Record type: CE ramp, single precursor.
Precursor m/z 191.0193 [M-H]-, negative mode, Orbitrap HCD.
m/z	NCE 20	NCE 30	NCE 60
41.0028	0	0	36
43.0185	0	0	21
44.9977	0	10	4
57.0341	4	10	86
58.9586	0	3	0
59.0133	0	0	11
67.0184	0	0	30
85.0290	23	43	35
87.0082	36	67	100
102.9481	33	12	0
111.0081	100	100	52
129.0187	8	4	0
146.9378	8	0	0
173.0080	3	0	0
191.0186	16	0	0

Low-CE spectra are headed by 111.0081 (C5H3O3-); high-CE spectra are headed by 87.0082 (C3H3O3-).
Note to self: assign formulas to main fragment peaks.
111.0081 C5H3O3-, 87.0082 C3H3O3-, 85.0290 C4H5O2-, 67.0184 C4H3O-, 59.0133 C2H3O2-, 57.0341 C3H5O-, 43.0185 C2H3O-, 41.0028 C2HO-
What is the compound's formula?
C6H8O7
Predicted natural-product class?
Fatty acids / Fatty Acids and Conjugates / Hydroxy fatty acids
State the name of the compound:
citric acid
SMILES:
C(O)(CC(=O)O)(CC(=O)O)C(=O)O
